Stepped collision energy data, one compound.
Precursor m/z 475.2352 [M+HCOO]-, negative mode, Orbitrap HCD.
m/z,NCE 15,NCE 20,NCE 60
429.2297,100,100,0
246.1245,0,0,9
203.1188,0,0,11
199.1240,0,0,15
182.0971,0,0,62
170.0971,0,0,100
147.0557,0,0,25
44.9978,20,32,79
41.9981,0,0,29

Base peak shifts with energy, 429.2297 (C26H29N4O2-) first, then 170.0971 (C12H12N-) at the top of the ramp.
MS2 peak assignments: 429.2297 C26H29N4O2-, 203.1188 C12H15N2O-, 199.1240 C13H15N2-, 182.0971 C13H12N-, 170.0971 C12H12N-, 147.0557 C8H7N2O-, 41.9981 CNO-
What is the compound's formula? C26H30N4O2
Annotated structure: C1CCC(C(N)=O)CN1c1ccc(C(=O)N2CCC(c3cc4ccccc4[nH]3)CC2)cc1
